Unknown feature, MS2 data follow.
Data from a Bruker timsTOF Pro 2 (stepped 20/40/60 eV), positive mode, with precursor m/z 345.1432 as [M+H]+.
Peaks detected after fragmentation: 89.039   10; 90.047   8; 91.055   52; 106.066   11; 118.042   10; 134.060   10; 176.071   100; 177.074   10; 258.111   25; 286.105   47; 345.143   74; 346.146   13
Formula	C16H19F3N2O3
Name	N-({4-[3-hydroxy-3-(trifluoromethyl)piperidine-1-carbonyl]phenyl}methyl)acetamide
Smiles	CC(=O)NCc1ccc(C(=O)N2CCCC(O)(C(F)(F)F)C2)cc1
